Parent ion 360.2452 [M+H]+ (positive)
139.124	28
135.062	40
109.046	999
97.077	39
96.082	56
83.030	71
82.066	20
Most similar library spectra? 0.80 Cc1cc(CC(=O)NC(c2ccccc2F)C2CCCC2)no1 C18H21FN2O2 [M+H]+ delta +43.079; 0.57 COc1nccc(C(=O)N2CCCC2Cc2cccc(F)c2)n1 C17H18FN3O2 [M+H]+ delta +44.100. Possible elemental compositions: C21H30FN3O (+1.8 ppm), C18H34FN3OS (-7.6 ppm), C13H31F2N5O4 (+9.8 ppm); 19 CHNOPSFCl formulas within 10 ppm. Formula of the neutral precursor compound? C21H30FN3O. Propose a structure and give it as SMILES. O=C(CN1CCN(C2CC2)CC1)NC(c1ccc(F)cc1)C1CCCC1. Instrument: Bruker timsTOF Pro 2. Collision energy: 60 eV. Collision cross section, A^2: 191.2.
